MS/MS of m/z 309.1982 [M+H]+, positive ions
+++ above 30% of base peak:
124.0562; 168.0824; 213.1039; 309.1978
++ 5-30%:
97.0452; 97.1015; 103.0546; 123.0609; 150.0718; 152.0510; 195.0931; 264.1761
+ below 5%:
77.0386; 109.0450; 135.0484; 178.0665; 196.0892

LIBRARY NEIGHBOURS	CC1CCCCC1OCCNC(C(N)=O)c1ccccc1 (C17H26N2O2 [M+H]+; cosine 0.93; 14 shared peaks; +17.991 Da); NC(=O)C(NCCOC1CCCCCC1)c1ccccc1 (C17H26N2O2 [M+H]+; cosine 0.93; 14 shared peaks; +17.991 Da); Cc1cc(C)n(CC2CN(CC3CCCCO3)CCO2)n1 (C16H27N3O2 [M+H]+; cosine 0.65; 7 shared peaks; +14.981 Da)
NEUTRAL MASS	308.1900
FORMULA	C17H25FN2O2
FRAGMENTS	213.1039 C10H14FN2O2+, 168.0824 C9H11FNO+, 124.0562 C7H7FN+
SMILES	c1cc(F)ccc1C(NCCOC1CCCCC1C)C(N)=O
INSTRUMENT	Bruker timsTOF Pro 2
COLLISION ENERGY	stepped 20/40/60 eV
CCS	176.5
